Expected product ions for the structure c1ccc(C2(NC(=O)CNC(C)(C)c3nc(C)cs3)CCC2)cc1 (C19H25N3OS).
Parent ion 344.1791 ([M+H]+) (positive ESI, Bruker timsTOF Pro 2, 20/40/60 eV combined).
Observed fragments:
245.1659 (7.8)
140.0535 (100.0)
131.0864 (14.5)
115.0871 (8.0)
103.0547 (4.5)
100.0218 (2.5)
91.0546 (4.4)
73.0110 (2.3)
Collision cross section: 182.6
